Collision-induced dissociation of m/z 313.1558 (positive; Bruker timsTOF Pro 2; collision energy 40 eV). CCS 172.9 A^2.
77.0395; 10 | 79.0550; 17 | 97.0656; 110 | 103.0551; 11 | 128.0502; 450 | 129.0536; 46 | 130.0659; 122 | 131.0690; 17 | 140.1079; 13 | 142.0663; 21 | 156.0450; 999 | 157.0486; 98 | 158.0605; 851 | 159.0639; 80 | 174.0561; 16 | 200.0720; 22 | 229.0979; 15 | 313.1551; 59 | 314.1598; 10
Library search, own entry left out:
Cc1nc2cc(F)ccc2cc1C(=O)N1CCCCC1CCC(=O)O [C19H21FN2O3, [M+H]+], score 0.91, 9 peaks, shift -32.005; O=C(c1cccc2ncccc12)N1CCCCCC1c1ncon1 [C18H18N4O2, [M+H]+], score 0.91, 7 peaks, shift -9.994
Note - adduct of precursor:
[M+H]+
If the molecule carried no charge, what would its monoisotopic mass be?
312.1474
What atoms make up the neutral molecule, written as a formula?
C18H20N2O3
Fragment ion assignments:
158.0605 C10H8NO+; 156.0450 C10H6NO+; 130.0659 C9H8N+; 128.0502 C9H6N+; 97.0656 C6H9O+
Predicted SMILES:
O=C(c1cnc2ccccc2c1)N1CCOC2(CCCOC2)C1
